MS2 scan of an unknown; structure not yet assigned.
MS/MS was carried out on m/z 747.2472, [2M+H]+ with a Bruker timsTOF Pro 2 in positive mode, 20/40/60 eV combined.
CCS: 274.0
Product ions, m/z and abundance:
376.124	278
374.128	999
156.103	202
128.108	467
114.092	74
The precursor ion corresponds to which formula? C38H41Cl2N6O6+. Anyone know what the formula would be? C19H20ClN3O3. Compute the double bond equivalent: 11. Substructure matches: amide; nitrile; benzene ring; pyridine; morpholine; aryl chloride. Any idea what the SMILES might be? c1(C)cc(Cl)c2c(c1)c(=O)c(C#N)cn2CC(=O)N1CC(C)OC(C)C1.
